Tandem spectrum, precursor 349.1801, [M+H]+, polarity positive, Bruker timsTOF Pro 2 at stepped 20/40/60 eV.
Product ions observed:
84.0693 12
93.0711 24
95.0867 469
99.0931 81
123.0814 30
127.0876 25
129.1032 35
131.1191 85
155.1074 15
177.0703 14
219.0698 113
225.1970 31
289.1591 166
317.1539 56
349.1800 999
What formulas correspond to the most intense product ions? 317.1539 C14H25N2O4S+; 289.1591 C13H25N2O3S+; 219.0698 C9H15O4S+; 131.1191 C6H15N2O+; 129.1032 C6H13N2O+; 99.0931 C5H11N2+; 95.0867 C7H11+
m/z 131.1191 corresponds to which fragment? C6H15N2O+
Give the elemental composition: C15H28N2O5S
Functional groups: ester, alcohol, methoxy, tertiary amine, sulfonamide, piperazine
Best-matching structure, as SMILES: COC(=O)C1(CS(=O)(=O)N2CCN(CCO)CC2)CCCCC1
